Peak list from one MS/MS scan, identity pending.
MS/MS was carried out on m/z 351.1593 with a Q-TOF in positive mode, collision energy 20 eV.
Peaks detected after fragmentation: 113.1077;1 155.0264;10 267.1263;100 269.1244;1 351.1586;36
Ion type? [M+H]+. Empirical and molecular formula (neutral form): C17H23ClN4O2. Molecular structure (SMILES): COc1ccc(Cl)cc1CN1CCN(C(C)c2nc(C)no2)CC1.
